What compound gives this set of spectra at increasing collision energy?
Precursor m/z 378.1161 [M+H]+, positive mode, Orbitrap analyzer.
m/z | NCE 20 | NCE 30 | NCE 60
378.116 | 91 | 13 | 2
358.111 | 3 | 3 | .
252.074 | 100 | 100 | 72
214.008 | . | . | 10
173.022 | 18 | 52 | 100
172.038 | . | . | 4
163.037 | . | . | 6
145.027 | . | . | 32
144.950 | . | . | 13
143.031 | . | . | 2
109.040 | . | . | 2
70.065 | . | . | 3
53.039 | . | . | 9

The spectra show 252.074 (C12H9F3N3+) as the strongest signal at low energy, with 173.022 (C8H4F3O+) taking its place at high energy.
1. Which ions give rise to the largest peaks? 252.074 C12H9F3N3+, 173.022 C8H4F3O+, 145.027 C7H4F3+
2. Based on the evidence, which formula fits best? C17H14F3N5O2
3. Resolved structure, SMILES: Cc1cc(NC(=O)c2cccc(C(F)(F)F)c2)n(-c2nc(=O)cc(C)[nH]2)n1
